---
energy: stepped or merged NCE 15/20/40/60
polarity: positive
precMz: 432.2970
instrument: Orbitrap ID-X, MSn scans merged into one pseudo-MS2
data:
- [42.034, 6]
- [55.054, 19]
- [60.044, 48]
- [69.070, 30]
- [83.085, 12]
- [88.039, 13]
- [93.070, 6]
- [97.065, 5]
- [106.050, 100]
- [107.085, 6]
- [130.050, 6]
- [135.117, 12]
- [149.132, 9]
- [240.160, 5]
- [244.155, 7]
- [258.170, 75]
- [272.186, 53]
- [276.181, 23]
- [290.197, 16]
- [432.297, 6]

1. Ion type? [M+H]+
2. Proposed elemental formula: C22H41NO7
3. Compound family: Organic acids and derivatives > Carboxylic acids and derivatives > Amino acids, peptides, and analogues
4. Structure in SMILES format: CCC(C)CCC(O)CC(=O)OC(CCCCC(C)C)CC(=O)NC(CO)C(=O)O
